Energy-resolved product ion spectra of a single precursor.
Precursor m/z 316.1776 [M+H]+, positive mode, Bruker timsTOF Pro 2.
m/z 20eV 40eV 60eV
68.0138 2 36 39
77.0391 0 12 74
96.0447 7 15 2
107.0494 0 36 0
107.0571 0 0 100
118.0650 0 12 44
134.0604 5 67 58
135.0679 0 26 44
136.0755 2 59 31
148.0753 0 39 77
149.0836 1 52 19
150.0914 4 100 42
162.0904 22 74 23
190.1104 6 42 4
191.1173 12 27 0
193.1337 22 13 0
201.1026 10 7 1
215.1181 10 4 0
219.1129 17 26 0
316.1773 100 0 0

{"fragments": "219.1129 C12H15N2O2+; 201.1026 C12H13N2O+; 193.1337 C11H17N2O+; 191.1173 C11H15N2O+; 190.1104 C9H12N5+; 162.0904 C10H12NO+; 150.0914 C9H12NO+; 149.0836 C7H9N4+", "formula": "C16H21N5O2", "smiles": "CCn1nncc1C(=O)N1CCN(c2cccc(OC)c2)CC1"}
